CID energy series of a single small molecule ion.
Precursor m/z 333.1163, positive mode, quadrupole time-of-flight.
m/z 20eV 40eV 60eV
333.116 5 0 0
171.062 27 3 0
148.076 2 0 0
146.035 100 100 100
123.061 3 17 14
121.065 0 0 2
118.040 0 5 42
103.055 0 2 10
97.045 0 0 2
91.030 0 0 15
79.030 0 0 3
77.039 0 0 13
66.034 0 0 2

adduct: [M+H]+
fragments: 171.062 C9H9F2O+; 146.035 C7H4N3O+; 123.061 C8H8F+; 118.040 C6H4N3+; 103.055 C8H7+; 77.039 C6H5+
formula: C16H14F2N4O2
smiles: Cc1ccc(OC(F)F)c(CNC(=O)c2cnn3cccnc23)c1
